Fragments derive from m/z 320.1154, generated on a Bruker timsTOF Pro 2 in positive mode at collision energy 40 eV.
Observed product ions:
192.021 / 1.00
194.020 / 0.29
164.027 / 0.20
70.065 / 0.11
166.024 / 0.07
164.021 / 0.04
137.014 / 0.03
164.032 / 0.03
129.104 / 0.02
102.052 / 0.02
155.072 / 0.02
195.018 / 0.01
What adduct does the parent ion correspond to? [M+H]+
Determine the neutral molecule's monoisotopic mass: 319.1088
What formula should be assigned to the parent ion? C16H19ClN3O2+
Interpreted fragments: 192.021 C10H7ClNO+, 164.027 C9H7ClN+, 70.065 C4H8N+
Fragment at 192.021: C10H7ClNO+
Lost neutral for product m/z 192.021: C6H12N2O
Identify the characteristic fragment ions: 70.065 = pyrrolinium (proline/pyrrolidine immonium)
Empirical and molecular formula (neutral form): C16H18ClN3O2
Double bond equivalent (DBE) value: 9
What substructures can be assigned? amide, benzene ring, indole, pyrrolidine, aryl chloride
What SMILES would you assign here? CNC(=O)C1CCCN1C(=O)c1[nH]c2ccc(C)cc2c1Cl
